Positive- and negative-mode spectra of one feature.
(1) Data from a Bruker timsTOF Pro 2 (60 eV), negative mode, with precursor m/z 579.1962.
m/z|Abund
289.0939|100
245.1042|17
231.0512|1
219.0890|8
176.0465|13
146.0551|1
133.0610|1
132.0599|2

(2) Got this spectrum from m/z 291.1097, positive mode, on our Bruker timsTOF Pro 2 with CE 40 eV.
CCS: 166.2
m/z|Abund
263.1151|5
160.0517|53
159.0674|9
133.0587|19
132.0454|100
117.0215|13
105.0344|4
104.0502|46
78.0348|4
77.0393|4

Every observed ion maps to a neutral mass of 290.1017 from 579.1962 as [2M-H]-; 290.1024 from 291.1097 as [M+H]+.
What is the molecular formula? C13H14N4O4
Major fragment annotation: from the [2M-H]- precursor, 289.0939 C13H13N4O4-, 245.1042 C12H13N4O2-, 219.0890 C10H11N4O2-
Top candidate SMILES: Cn1nnc2cc(C(=O)N3CCOC(C(=O)O)C3)ccc21
Name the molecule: 4-(1-methyl-1H-1,2,3-benzotriazole-5-carbonyl)morpholine-2-carboxylic acid
